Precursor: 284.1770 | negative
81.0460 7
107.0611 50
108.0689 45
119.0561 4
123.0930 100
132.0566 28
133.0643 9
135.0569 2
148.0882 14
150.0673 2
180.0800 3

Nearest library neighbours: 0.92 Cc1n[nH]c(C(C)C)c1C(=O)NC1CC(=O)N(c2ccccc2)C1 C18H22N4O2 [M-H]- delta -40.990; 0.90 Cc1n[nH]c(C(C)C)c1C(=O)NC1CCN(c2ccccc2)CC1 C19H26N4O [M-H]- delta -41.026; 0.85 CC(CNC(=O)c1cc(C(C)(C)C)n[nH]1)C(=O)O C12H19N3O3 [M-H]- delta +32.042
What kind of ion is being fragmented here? [M-H]-
Formula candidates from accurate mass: C9H25ClFN7 (-0.4 ppm), C17H23N3O (+0.6 ppm), C14H24FN3O2 (-3.4 ppm); 10 CHNOPSFCl formulas within 10 ppm
Proposed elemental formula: C17H23N3O
Product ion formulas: 123.0930 C7H11N2-; 108.0689 C6H8N2-; 107.0611 C6H7N2-
Annotated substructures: amide, benzene ring, pyrazole
Proposed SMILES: n1[nH]c(C(C)C)c(C(=O)NCc2ccc(C)cc2C)c1C
Which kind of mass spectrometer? Bruker timsTOF Pro 2
Collision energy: 60 eV
CCS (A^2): 180.2
